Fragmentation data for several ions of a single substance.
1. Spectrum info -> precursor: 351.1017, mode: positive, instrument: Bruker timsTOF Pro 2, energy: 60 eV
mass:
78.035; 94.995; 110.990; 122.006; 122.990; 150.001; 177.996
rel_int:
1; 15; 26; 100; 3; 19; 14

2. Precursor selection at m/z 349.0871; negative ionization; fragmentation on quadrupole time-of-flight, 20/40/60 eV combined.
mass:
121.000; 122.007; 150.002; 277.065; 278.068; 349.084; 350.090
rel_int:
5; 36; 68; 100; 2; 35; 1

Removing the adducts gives 350.0944 from 351.1017 as [M+H]+; 350.0944 from 349.0871 as [M-H]-.
- Formula: C16H18N2O5S
- For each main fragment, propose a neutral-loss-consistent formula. from the [M+H]+ precursor, 177.996 C8H4NO2S+; 150.001 C7H4NOS+; 122.006 C6H4NS+
- Resolved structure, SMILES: O=C(O)CCN(CC1CCCO1)C(=O)c1ncoc1-c1cccs1
